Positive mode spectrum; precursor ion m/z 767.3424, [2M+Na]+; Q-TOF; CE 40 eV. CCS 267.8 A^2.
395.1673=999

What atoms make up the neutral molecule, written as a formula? C17H23F3N4O2.
